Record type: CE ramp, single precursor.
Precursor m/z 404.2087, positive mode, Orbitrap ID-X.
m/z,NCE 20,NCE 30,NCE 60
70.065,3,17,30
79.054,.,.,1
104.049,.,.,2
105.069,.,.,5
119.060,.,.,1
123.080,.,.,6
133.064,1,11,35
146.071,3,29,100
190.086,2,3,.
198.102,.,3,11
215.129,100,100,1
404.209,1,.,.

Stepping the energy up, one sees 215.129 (C12H15N4+) lose its lead to 146.071 (C8H8N3+).
1. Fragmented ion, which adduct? [M+H]+
2. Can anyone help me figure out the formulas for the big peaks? 215.129 C12H15N4+; 198.102 C12H12N3+; 146.071 C8H8N3+; 133.064 C9H9O+; 70.065 C4H8N+
3. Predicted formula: C23H25N5O2
4. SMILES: Cc1cc(C)cc(C(=O)NCC(=O)N2CCCC2c2nc(-c3ccccc3)n[nH]2)c1
